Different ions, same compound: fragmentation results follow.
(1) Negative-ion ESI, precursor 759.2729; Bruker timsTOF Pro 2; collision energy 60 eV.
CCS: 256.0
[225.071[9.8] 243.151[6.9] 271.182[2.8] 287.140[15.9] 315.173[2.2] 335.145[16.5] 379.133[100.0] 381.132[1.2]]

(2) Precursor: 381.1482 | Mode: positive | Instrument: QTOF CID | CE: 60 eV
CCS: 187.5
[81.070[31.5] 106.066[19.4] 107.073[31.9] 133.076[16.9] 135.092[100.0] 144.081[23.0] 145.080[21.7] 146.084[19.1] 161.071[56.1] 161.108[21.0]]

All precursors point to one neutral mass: 380.1401 from 759.2729 as [2M-H]-, 380.1409 from 381.1482 as [M+H]+.
{"formula": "C18H24N2O5S", "fragments": "from the [M+H]+ precursor, 161.071 C9H9N2O+, 144.081 C10H10N+, 135.092 C8H11N2+, 107.073 C7H9N+, 81.070 C6H9+", "smiles": "Cc1ccc(NC(=O)C2CCCC(C(=O)O)C2)cc1N1CCCS1(=O)=O"}
